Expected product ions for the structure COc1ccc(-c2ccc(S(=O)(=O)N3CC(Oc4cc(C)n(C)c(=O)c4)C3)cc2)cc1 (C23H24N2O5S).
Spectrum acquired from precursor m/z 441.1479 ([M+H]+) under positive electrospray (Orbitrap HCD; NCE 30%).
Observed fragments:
121.0648	108
140.0708	50	C7H10NO2+
152.0706	169	C8H10NO2+
159.0802	20
164.0705	43	C9H10NO2+
166.0862	33	C9H12NO2+
178.0863	109	C10H12NO2+
183.0806	999	C13H11O+
187.0754	91
199.0753	315
201.0917	23
210.0916	34
215.0709	22
238.1227	139
247.0425	850	C13H11O3S+
302.0848	207	C16H16NO3S+
386.1058	90
441.1473	212	C23H25N2O5S+
